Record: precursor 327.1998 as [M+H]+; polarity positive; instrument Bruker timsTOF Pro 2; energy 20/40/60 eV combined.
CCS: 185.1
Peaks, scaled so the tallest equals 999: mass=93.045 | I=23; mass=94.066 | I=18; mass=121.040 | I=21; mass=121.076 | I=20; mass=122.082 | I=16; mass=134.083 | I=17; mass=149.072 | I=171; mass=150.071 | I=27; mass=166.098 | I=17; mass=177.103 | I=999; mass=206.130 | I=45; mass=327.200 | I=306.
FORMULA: C16H24F2N4O
SMILES: n1cc(C(=O)NCC2CCNCC2(F)F)ccc1N(CC)CC
